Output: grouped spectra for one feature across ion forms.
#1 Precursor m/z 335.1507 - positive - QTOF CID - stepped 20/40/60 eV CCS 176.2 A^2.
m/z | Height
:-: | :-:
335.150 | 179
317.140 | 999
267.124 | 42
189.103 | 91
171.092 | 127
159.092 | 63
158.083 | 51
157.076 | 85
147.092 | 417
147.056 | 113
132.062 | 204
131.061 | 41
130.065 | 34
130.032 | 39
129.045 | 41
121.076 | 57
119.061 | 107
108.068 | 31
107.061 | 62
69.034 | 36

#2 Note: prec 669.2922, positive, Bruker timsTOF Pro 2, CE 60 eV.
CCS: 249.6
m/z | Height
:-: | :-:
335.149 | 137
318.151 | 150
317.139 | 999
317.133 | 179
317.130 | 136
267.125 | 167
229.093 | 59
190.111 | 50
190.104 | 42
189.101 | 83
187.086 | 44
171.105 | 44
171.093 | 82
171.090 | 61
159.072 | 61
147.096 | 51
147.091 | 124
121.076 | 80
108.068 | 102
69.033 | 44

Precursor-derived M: 334.1434 from 335.1507 as [M+H]+; 334.1425 from 669.2922 as [2M+H]+.
1. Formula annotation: C19H18N4O2
2. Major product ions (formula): from the [2M+H]+ precursor, 335.149 C19H19N4O2+; 317.139 C19H17N4O+; 267.125 C15H15N4O+; 147.091 C9H11N2+; 108.068 C6H8N2+
3. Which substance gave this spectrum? 4-methyl-5-[(4-oxo-3,4-dihydroquinazolin-2-yl)methyl]-2,3,4,5-tetrahydro-1H-1,5-benzodiazepin-2-one
4. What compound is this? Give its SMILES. CC1CC(=O)Nc2ccccc2N1Cc1nc2ccccc2c(=O)[nH]1
